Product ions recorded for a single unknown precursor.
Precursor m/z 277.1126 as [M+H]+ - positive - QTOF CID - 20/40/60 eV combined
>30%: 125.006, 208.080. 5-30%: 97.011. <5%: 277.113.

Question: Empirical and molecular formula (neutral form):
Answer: C13H16N4OS
Question: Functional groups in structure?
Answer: amide; piperidine; thiophene
Question: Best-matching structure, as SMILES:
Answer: Cc1ccsc1C(=O)N1CCCC(n2cncn2)C1
